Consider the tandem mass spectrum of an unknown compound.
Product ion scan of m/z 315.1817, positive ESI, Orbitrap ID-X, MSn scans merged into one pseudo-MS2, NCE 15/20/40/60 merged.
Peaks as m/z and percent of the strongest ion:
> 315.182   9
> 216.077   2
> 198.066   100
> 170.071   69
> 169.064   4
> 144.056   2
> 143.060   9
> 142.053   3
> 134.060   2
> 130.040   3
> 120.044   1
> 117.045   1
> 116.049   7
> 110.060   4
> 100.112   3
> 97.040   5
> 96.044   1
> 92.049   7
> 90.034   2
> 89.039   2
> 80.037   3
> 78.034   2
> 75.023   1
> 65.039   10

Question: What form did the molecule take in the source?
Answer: [M+H]+
Question: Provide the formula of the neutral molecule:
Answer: C17H22N4O2
Question: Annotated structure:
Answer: CCC(C)C(CO)NC(=O)c1ccc(Nc2ncccn2)cc1
